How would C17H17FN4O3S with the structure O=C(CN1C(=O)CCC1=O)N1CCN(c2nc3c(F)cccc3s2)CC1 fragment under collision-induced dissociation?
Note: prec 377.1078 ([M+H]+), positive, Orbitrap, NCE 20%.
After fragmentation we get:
strong (>30%): 377.1079
medium (5-30%): 238.0811
weak (<5%): 112.0391
